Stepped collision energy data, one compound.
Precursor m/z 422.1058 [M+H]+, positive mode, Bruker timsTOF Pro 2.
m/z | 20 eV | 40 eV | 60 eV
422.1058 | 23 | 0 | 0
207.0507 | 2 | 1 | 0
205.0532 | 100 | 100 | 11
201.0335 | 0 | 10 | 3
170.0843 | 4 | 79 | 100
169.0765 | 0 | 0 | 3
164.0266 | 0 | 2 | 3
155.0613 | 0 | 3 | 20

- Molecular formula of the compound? C18H20ClN5O3S
- SMILES: CNS(=O)(=O)c1cc(C(=O)NC(c2ccc(Cl)cc2)c2nccn2C)n(C)c1
